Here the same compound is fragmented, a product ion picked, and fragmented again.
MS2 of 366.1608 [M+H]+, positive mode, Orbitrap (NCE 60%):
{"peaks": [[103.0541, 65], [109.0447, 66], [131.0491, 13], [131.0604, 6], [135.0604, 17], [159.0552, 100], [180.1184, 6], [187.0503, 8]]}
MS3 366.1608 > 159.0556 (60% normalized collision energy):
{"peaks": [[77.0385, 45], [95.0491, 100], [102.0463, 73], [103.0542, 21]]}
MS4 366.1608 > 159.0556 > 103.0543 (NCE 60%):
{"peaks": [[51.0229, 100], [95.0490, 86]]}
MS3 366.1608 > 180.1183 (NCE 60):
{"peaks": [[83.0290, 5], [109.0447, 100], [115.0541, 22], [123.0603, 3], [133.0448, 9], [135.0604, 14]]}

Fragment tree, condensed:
C21H21FN3O2+ -(C12H14FNO)-> C9H7N2O+ -(CN2O)-> C8H7+
C21H21FN3O2+ -(C10H6N2O2)-> C11H15FN+
formula	C21H20FN3O2
smiles	O=C(Cc1n[nH]c(=O)c2ccccc12)N1CCCC1Cc1ccc(F)cc1
